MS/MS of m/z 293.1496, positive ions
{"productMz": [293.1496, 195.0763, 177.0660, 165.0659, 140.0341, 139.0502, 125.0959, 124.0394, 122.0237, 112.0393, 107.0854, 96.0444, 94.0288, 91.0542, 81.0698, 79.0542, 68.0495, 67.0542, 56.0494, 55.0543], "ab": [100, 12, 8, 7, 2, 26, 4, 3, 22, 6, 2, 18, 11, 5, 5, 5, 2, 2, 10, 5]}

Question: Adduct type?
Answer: [M+H]+
Question: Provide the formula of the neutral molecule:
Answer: C15H20N2O4
Question: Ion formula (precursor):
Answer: C15H21N2O4+
Question: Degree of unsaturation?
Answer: 7
Question: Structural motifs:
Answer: amide, pyridine
Question: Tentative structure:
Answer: O=C(NC1CCOC2(CCOCC2)C1)c1cncc(O)c1
Question: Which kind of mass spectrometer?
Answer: Orbitrap ID-X
Question: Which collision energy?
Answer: NCE 15/20/30/60 merged
